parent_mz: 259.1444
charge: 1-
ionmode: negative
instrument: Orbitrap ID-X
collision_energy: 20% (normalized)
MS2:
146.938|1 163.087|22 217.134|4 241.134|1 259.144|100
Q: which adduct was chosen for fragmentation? [M-H]-. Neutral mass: 260.1525. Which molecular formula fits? C15H20N2O2. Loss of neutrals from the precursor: C2H2O (ketene) to 217.134. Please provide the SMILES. CC(=O)Nc1cccc(NC(=O)C2CC2(C)C)c1C.
